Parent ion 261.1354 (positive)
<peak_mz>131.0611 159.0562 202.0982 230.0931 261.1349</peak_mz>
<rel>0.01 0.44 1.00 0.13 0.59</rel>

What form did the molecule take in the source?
[M+H]+
Candidate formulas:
C8H19F3N4S (-0.5 ppm), C13H16N4O2 (+3.1 ppm), C11H21N2O3P (-3.3 ppm), C10H20ClF3N2 (+5.4 ppm), C7H18F2N4O4 (-5.7 ppm); 12 CHNOPSFCl formulas within 10 ppm
Molecular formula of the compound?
C13H16N4O2
In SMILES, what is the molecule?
c1(C(=O)NC(C)C(=O)NC)ccc2cncn2c1C
Instrument:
Bruker timsTOF Pro 2
Collision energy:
20 eV
Collision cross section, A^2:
166.7
